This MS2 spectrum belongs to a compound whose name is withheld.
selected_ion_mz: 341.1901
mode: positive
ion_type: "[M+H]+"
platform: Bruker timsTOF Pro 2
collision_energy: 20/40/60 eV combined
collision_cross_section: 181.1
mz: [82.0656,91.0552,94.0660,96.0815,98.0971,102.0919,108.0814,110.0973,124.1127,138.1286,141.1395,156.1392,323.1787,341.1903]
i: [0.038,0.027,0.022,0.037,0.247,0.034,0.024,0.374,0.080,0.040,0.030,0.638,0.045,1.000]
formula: C17H28N2O3S
smiles: c1(C)cccc(S(=O)(=O)N(C)CC2CCN(CC(C)O)CC2)c1
